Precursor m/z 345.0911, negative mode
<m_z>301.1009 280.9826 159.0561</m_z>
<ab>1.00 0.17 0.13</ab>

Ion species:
[M-H]-
Possible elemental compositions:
C16H20ClFO5 (+0.1 ppm), C15H20F2N2OS2 (-0.4 ppm), C17H18N2O4S (-1.0 ppm); 48 CHNOPSFCl formulas within 5 ppm
Formula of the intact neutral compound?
C17H18N2O4S
What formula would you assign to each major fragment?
301.1009 C16H17N2O2S-
Which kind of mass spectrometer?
Orbitrap ID-X
Collision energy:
NCE 20%
